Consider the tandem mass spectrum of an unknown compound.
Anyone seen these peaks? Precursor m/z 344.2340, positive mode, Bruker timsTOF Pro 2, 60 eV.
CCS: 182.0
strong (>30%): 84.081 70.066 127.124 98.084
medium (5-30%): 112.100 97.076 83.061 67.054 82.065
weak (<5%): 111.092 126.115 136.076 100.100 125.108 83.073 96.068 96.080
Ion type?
[M+H]+
Formula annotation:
C20H29N3O2
Canonical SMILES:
CN1CCN(CCOc2ccccc2NC(=O)CC2C=CCC2)CC1
